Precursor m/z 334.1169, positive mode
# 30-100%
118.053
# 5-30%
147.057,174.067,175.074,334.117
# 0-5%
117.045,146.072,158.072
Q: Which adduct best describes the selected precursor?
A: [M+H]+
Q: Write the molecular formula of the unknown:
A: C17H14F3N3O
Q: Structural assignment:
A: CN(C(=O)c1ccc2nccn2c1)C(c1ccccc1)C(F)(F)F
Q: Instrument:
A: Bruker timsTOF Pro 2
Q: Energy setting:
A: 40 eV
Q: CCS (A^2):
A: 177.0
